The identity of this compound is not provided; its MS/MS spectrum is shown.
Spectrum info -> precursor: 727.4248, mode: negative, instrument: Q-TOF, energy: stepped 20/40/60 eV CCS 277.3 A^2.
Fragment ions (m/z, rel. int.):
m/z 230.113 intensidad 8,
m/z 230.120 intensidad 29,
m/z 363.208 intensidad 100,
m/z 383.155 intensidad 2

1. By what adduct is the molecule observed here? [2M-H]-
2. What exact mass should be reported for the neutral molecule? 364.2151
3. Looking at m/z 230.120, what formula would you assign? C14H16NO2-
4. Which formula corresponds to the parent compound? C23H28N2O2
5. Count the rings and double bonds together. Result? 11
6. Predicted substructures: amide; lactam; benzene ring
7. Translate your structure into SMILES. c1cc(C)c(C)c(N2CC(C(=O)Nc3c(C)cccc3C(C)C)CC2=O)c1
